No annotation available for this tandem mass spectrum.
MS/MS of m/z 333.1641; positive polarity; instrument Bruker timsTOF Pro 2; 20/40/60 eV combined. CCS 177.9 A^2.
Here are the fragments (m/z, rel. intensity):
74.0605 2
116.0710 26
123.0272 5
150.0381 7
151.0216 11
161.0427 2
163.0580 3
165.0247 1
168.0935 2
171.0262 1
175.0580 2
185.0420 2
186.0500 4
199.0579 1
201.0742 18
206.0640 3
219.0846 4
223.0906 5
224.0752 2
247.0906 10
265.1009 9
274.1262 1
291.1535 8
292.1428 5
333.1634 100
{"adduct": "[M+H]+", "neutral_mass": "332.1558", "precursor_ion": "C18H25N2O2S+", "formula": "C18H24N2O2S", "rdbe": "8", "smiles": "CC(=O)N1CC(NC(=O)c2cc(C)ccc2SC2CCCC2)C1", "name": "N-(1-acetylazetidin-3-yl)-2-(cyclopentylsulfanyl)-5-methylbenzamide"}
